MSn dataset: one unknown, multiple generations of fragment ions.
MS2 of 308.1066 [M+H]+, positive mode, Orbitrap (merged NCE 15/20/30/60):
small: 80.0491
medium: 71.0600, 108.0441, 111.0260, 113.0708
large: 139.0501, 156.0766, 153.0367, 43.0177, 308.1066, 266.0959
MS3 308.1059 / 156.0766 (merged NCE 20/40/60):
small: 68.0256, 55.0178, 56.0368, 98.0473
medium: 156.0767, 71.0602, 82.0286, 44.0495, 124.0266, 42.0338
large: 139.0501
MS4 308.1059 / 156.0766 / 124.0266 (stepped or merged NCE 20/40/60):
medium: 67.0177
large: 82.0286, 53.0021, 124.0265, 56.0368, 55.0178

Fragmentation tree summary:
C14H18N3O3S+, minus C8H8OS gives C6H10N3O2+, minus CH6N gives C5H4N2O2+
Question: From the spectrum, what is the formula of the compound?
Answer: C14H17N3O3S
Question: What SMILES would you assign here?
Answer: c1(C(=O)NCCc2ccc(C(C)=O)s2)cn(C)nc1OC
Question: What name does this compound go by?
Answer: N-(2-(5-acetylthiophen-2-yl)ethyl)-3-methoxy-1-methyl-1H-pyrazole-4-carboxamide
